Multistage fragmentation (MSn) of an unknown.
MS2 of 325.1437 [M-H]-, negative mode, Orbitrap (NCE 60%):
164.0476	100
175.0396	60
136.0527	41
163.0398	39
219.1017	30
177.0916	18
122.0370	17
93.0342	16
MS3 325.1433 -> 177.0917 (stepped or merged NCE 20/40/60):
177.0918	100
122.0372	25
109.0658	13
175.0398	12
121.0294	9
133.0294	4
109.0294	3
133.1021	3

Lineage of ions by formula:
C20H21O4- -(C9H8O2)-> C11H13O2-
- What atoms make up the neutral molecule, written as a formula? C20H22O4
- Structural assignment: c1cc(CCC(=O)c2ccc(O)c(CC=C(C)C)c2O)ccc1O
